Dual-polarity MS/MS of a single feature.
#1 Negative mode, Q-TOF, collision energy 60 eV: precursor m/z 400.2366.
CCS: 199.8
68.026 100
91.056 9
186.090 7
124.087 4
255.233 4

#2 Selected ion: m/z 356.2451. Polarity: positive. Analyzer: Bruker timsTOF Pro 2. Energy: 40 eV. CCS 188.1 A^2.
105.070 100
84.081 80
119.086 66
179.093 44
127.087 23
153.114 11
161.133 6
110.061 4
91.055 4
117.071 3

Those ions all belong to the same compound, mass 355.2384 from 400.2366 as [M+HCOO]-; 355.2378 from 356.2451 as [M+H]+.
Empirical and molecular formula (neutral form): C20H29N5O. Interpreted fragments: from the [M+H]+ precursor, 179.093 C8H11N4O+, 153.114 C7H13N4+, 127.087 C6H11N2O+, 105.070 C8H9+, 84.081 C5H10N+. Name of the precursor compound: N-[2,2-dimethyl-1-(3-methylphenyl)propyl]-3-(1H-1,2,4-triazol-1-yl)piperidine-1-carboxamide. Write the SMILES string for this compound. Cc1cccc(C(NC(=O)N2CCCC(n3cncn3)C2)C(C)(C)C)c1.
